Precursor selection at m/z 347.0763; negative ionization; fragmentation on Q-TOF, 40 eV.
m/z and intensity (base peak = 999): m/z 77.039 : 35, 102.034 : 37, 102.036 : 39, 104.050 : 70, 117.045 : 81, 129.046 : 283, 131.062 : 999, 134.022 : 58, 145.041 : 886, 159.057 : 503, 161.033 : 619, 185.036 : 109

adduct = [M-H]-
formula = C16H11F3N4O2
smiles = O=C(Cn1c(=O)cnc2ccccc21)Nc1cc(C(F)(F)F)ccn1
